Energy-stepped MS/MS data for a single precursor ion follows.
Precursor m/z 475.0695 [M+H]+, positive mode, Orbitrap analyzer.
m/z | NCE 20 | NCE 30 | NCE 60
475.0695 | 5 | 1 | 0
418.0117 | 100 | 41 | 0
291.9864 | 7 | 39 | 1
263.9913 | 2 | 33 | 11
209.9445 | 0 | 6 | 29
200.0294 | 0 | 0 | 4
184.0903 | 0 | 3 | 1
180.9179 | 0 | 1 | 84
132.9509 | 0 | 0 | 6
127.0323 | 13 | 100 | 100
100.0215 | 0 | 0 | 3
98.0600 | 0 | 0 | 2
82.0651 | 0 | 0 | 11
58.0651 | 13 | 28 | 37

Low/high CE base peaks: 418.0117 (C15H17ClN3O3S3+) / 127.0323 (C5H7N2S+).
formula	C18H23ClN4O3S3
class	Piperidinecarboxylic acids and derivatives
smiles	CCN1CCc2nc(NC(=O)C3CCN(S(=O)(=O)c4ccc(Cl)s4)CC3)sc2C1
